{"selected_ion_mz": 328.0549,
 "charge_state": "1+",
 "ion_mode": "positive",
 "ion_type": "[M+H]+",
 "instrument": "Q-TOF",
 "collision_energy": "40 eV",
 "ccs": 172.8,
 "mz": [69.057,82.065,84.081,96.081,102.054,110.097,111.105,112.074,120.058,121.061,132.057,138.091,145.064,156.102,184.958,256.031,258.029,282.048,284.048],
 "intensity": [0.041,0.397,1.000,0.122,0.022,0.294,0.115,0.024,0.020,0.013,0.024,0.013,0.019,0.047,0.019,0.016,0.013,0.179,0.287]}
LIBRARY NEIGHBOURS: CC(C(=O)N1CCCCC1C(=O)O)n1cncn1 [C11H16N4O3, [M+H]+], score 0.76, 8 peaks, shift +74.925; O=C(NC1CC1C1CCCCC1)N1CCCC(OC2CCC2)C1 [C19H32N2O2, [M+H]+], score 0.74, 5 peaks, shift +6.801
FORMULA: C14H18BrNO3
FRAGMENTS: 110.097 C7H12N+; 84.081 C5H10N+; 82.065 C5H8N+
GROUPS: amide, alcohol, benzene ring, piperidine, aryl bromide
NAME: 1-[4-(3-bromophenoxy)piperidin-1-yl]-2-hydroxypropan-1-one
SMILES: CC(O)C(=O)N1CCC(Oc2cccc(Br)c2)CC1
